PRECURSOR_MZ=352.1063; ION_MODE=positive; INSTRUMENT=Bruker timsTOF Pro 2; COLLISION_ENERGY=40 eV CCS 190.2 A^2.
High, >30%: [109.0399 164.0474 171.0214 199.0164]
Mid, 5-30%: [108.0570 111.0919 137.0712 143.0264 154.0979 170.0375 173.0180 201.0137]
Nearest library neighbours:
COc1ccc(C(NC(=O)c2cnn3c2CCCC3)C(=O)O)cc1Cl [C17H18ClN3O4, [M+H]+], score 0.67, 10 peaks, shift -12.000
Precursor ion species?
[M+H]+
If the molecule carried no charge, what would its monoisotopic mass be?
351.0986
Suggest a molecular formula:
C16H18ClN3O4
What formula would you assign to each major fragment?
199.0164 C9H8ClO3+, 171.0214 C8H8ClO2+, 170.0375 C8H9ClNO+, 154.0979 C7H12N3O+, 143.0264 C7H8ClO+, 137.0712 C7H9N2O+, 111.0919 C6H11N2+, 109.0399 C5H5N2O+
What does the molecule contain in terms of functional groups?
carboxylic acid, amide, methoxy, benzene ring, pyrazole, aryl chloride
Enter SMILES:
CCn1nc(C)cc1C(=O)NC(C(=O)O)c1ccc(OC)c(Cl)c1
